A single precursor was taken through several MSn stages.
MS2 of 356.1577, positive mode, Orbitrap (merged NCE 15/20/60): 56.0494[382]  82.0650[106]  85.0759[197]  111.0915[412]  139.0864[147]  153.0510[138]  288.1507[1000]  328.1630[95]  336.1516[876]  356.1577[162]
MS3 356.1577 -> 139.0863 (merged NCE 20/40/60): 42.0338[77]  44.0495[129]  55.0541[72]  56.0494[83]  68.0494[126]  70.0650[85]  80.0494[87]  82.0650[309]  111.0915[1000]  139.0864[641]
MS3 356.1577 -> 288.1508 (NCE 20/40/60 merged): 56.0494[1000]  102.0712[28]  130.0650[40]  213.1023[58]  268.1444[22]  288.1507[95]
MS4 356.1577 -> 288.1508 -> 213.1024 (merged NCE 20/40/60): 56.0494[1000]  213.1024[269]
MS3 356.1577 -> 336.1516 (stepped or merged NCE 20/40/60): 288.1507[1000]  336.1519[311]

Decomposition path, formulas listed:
C17H21F3N3O2+ -(C10H10F3NO)-> C7H11N2O+
C17H21F3N3O2+ -(CH2F2O)-> C16H19FN3O+ -(C3H6FN)-> C13H13N2O+
C17H21F3N3O2+ -(FH)-> C17H20F2N3O2+
Determine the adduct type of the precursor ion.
[M+H]+
Molecular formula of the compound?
C17H20F3N3O2
Any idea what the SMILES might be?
O=C1CN(C2CN(C(=O)CCc3ccc(C(F)(F)F)cc3)C2)CCN1
Identify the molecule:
4-(1-{3-[4-(trifluoromethyl)phenyl]propanoyl}azetidin-3-yl)piperazin-2-one
